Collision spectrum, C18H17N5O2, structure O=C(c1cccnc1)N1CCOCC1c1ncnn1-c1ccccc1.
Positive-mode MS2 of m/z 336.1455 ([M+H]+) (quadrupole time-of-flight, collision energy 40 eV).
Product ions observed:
- MAJOR, above 30% of base peak: 78.0352 106.0297
- MODERATE, 5-30%: 146.0723
- MINOR, below 5%: 149.0716 161.0716 188.0826 191.0824
Collision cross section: 176.2
